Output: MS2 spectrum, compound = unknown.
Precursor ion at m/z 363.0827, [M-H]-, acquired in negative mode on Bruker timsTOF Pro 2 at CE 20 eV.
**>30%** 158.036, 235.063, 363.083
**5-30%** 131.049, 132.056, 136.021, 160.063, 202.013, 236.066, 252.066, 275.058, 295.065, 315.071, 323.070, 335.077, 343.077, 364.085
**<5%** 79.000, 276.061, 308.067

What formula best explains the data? C15H11F3N6O2
2D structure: C(=O)(Nc1cccc(-n2cnnn2)c1)c1cccnc1OCC(F)(F)F
